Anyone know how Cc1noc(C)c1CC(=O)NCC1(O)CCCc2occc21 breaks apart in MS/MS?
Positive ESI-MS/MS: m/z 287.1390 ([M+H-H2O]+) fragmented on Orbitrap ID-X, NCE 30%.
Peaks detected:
ProductMz  Relative  Ion
68.0494  6  C4H6N+
105.0698  11  C8H9+
110.0600  35  C6H8NO+
122.0964  8  C8H12N+
133.0648  96  C9H9O+
150.0913  100  C9H12NO+
155.0815  16  C7H11N2O2+
287.1393  10  C16H19N2O3+
